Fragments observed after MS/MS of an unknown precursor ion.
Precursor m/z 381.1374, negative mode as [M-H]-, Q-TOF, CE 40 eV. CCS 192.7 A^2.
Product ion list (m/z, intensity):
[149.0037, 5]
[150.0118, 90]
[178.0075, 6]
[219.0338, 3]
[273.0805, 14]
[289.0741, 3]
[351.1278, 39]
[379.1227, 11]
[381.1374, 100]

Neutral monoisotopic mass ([M-H]-): 381.1374 + 1.0073 = 382.1447 Da
Mass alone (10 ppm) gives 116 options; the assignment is C22H23ClN2O2, error -0.3 ppm, RDBE 12.
Working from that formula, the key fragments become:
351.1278 C21H20ClN2O-, loss of formaldehyde (CH2O)
289.0741 C15H14ClN2O2-, loss of toluene (C7H8)
273.0805 C15H14ClN2O-, loss of C7H8O
178.0075 C9H5ClNO-, loss of C13H17NO
150.0118 C8H5ClN-, loss of C14H17NO2
149.0037 C8H4ClN-, loss of C14H18NO2
Our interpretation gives [3-benzyl-1-(3-chloro-1H-indole-2-carbonyl)piperidin-3-yl]methanol (C22H23ClN2O2): O=C(c1[nH]c2ccccc2c1Cl)N1CCCC(CO)(Cc2ccccc2)C1
